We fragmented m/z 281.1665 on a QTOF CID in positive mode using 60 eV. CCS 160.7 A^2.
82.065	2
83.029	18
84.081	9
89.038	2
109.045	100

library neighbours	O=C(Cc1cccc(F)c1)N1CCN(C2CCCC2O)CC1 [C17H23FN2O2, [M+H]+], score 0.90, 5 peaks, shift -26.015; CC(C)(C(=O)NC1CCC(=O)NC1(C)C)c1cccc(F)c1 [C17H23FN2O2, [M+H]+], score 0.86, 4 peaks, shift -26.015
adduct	[M+H]+
formula	C15H21FN2O2
fragments	109.045 C7H6F+, 84.081 C5H10N+
diagnostic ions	109.045 = fluorobenzyl, 84.081 = tetrahydropyridinium (piperidine type)
smiles	CC(N)C(=O)N1CCC(OCc2ccccc2F)CC1
